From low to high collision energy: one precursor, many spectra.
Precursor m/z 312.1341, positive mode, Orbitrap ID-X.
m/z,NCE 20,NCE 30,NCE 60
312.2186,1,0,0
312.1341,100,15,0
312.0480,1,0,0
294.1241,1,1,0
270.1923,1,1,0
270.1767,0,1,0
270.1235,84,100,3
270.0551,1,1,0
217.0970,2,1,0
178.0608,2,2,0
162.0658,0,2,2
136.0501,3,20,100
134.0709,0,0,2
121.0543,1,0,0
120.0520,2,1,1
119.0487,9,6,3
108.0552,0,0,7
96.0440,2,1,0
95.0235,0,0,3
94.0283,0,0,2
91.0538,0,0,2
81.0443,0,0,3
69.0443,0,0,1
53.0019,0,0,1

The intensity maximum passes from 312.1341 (C17H18N3O3+) at low energy to 136.0501 (C6H6N3O+) at high energy.
- Precursor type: [M+H]+
- Interpreted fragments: 270.1235 C15H16N3O2+, 136.0501 C6H6N3O+
- Empirical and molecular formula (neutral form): C17H17N3O3
- SMILES: COc1ccc(C2CC(=O)c3cnc(NC(C)=O)nc3C2)cc1
